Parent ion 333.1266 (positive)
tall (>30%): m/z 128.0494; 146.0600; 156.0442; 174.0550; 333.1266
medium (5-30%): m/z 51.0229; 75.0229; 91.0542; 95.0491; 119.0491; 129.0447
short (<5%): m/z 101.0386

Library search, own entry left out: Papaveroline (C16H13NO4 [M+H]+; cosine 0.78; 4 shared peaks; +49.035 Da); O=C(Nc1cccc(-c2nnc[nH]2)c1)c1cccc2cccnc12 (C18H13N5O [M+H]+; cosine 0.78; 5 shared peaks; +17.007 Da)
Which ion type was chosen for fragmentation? [M+H]+
Neutral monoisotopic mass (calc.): 332.1195
So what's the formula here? C17H20N2O3S
PRECURSOR_FORMULA: C17H21N2O3S+
Annotate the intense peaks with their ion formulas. 156.0442 C10H6NO+; 128.0494 C9H6N+; 95.0491 C6H7O+
Which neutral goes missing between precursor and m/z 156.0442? C7H15NO2S
Notes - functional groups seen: amide; sulfone; benzene ring; pyridine
Which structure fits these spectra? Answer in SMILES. CS(=O)(=O)C1CCCN(C(=O)c2cccc3cccnc23)CC1
Which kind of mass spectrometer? Orbitrap ID-X, MSn scans merged into one pseudo-MS2
Energy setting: merged NCE 20/40/45/60
